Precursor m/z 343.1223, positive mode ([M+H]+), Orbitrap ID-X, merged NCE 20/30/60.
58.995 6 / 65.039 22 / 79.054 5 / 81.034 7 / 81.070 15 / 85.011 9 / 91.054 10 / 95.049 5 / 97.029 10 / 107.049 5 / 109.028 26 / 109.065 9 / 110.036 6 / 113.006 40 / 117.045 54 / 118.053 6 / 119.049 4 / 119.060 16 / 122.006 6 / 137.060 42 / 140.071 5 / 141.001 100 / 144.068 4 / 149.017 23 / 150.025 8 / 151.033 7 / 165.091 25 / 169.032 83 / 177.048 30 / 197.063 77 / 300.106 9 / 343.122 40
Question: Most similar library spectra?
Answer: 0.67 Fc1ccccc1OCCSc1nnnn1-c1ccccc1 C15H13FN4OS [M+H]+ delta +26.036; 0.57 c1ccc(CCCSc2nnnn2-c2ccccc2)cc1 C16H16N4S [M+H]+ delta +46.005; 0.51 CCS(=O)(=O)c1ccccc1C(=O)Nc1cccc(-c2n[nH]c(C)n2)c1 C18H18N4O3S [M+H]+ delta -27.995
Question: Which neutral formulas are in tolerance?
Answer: C17H18N4O2S (-0.1 ppm), C11H24Cl2N6S (-2.9 ppm), C12H22O11 (-3.5 ppm); 38 CHNOPSFCl formulas within 5 ppm
Question: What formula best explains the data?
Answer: C17H18N4O2S
Question: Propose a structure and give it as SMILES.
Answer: S(CCOc1ccc(OCC)cc1)c1nnnn1-c1ccccc1
Question: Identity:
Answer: 5-[2-(4-Ethoxy-phenoxy)-ethylsulfanyl]-1-phenyl-1H-tetrazole
